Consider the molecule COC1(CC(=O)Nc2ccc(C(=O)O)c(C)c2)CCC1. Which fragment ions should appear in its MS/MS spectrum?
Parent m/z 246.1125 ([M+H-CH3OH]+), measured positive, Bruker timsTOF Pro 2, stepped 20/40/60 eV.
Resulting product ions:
77.039 93 C6H5+
79.054 46 C6H7+
122.061 26 C7H8NO+
135.044 46 C8H7O2+
150.056 44 C8H8NO2+
178.051 100 C9H8NO3+
204.102 18 C12H14NO2+
246.113 72 C14H16NO3+
CCS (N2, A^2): 159.8
